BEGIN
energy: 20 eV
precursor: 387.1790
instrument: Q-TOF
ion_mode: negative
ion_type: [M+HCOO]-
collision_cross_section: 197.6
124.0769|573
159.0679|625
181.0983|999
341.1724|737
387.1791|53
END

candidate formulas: C17H22N6O2 (+1.1 ppm), C12H25F3N6S (-1.6 ppm), C19H28F2OS (-6.1 ppm), C19H31ClOS (+7.0 ppm); 44 CHNOPSFCl formulas within 10 ppm
formula: C17H22N6O2
precursor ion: C18H23N6O4-
fragments: 341.1724 C17H21N6O2-; 181.0983 C9H13N2O2-; 159.0679 C8H7N4-; 124.0769 C7H10NO-
groups: amide, urea, pyridine, pyrazole
smiles: CNC(=O)C1CCC(NC(=O)Nc2ccc(-n3cccn3)nc2)CC1
